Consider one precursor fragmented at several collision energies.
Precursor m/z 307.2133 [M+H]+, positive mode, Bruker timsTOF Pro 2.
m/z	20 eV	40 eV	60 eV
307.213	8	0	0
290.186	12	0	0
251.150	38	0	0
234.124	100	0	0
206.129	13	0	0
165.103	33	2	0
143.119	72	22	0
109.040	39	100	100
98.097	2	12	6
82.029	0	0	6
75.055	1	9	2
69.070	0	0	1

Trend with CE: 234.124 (C12H16N3O2+) dominant early, 109.040 (C5H5N2O+) dominant late.
Question: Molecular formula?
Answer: C16H26N4O2
Question: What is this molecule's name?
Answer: 2-[1-(1-tert-butyl-5-methyl-1H-pyrazol-4-yl)-N-cyclopentylformamido]acetamide
Question: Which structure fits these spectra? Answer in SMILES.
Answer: Cc1c(C(=O)N(CC(N)=O)C2CCCC2)cnn1C(C)(C)C
